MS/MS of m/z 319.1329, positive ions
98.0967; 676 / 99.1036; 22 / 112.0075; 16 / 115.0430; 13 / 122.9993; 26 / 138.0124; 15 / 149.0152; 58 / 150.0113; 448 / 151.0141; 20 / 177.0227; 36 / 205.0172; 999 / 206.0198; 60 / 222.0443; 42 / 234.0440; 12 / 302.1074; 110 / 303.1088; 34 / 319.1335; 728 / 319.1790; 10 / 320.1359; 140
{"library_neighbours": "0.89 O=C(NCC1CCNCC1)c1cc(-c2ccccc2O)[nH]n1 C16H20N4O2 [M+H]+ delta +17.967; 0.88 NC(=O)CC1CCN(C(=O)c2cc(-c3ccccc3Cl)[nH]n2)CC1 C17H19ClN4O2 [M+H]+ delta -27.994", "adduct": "[M+H]+", "candidate_formulas": "C10H23FN2O6S (-1.5 ppm), C16H19ClN4O (+2.8 ppm), C12H24ClFO6 (+3.4 ppm), C12H25Cl2FN2O2 (-6.6 ppm), C16H24F2S2 (-9.8 ppm); 55 CHNOPSFCl formulas within 10 ppm", "formula": "C16H19ClN4O", "groups": "amide, primary amine, benzene ring, piperidine, pyrazole, aryl chloride", "name": "1-[3-(4-chlorophenyl)-1H-pyrazole-5-carbonyl]-2-methylpiperidin-4-amine", "smiles": "CC1CC(N)CCN1C(=O)c1cc(-c2ccc(Cl)cc2)n[nH]1", "instrument": "Bruker timsTOF Pro 2", "collision_energy": "stepped 20/40/60 eV", "ccs": "180.0"}
